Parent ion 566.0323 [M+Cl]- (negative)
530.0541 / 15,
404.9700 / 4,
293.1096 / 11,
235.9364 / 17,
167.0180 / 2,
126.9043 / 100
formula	C21H21F3IN3O2
precursor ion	C21H21ClF3IN3O2-
rdbe	11
smiles	O=C(c1ccc(F)c(F)c1Nc1ccc(I)cc1F)N1CC(O)(C2CCCCN2)C1
name	Cobimetinib
instrument	Orbitrap ID-X, MSn scans merged into one pseudo-MS2
collision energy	NCE 15/20/40/60 merged
